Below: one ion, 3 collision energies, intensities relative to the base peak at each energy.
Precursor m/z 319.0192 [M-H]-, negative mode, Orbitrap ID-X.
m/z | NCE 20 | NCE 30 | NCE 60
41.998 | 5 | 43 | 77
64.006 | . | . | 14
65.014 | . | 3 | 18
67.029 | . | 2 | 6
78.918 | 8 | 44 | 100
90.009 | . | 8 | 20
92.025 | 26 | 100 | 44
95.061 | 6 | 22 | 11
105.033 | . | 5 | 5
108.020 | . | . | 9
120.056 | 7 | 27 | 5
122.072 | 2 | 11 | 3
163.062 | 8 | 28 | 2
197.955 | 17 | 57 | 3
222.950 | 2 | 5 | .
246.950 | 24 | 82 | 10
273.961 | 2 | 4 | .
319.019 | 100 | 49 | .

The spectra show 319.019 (C13H12BrN4O-) as the strongest signal at low energy, with 78.918 (Br-) taking its place at high energy.
1. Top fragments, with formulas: 197.955 C7H5BrNO-; 163.062 C7H7N4O-; 122.072 C6H8N3-; 120.056 C6H6N3-; 95.061 C5H7N2-; 92.025 C4H2N3-; 90.009 C4N3-; 78.918 Br-
2. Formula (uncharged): C13H13BrN4O
3. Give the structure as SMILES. CCn1cc(C=NNC(=O)c2ccc(Br)cc2)cn1
